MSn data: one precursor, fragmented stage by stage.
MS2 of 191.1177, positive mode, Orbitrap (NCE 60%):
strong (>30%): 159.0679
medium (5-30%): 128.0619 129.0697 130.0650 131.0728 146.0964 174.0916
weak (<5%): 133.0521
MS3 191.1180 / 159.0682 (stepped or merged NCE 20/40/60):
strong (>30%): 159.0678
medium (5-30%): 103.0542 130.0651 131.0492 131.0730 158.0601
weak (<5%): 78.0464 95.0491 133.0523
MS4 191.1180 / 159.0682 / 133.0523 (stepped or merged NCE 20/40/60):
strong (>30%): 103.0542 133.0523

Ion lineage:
C11H15N2O+, minus CH6N gives C10H9NO+, minus C2H2 gives C8H7NO+
Adduct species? [M+H]+. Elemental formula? C11H14N2O. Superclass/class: Indoles and derivatives / Tryptamines and derivatives. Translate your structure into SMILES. Cc1[nH]c2ccc(O)cc2c1CCN. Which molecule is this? 2-Methyl-5-hydroxytryptamine.
